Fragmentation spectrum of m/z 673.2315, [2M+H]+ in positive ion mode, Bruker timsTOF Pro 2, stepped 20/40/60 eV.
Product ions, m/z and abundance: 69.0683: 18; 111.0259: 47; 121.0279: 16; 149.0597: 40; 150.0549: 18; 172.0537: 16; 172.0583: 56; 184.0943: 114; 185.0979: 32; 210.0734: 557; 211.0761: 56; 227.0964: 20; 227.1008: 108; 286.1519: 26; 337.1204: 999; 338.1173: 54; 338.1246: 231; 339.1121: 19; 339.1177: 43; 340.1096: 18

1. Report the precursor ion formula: C28H39F6N4O4S2+
2. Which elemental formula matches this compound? C14H19F3N2O2S
3. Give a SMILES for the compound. c1(CCNC(=O)N2CCC(C(O)C(F)(F)F)CC2)cccs1
4. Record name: N-[2-(thiophen-2-yl)ethyl]-4-(2,2,2-trifluoro-1-hydroxyethyl)piperidine-1-carboxamide
